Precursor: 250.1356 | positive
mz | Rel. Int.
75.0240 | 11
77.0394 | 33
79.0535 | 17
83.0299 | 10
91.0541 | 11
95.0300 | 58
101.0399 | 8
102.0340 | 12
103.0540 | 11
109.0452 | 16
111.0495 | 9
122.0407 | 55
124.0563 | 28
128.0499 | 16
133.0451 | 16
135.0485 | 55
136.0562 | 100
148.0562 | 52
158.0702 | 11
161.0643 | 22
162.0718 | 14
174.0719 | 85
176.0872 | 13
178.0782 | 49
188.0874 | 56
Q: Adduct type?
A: [M+H]+
Q: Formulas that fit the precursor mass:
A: C13H16FN3O (+2.3 ppm), C12H21ClFNO (-5.0 ppm), C16H15N3 (+6.9 ppm); 10 CHNOPSFCl formulas within 10 ppm
Q: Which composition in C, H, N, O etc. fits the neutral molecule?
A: C13H16FN3O
Q: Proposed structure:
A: CCC(C)(O)Cc1cn(-c2ccccc2F)nn1
Q: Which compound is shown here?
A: 1-[1-(2-fluorophenyl)-1H-1,2,3-triazol-4-yl]-2-methylbutan-2-ol
Q: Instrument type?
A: Bruker timsTOF Pro 2
Q: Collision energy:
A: 40 eV
Q: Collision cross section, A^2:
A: 154.2
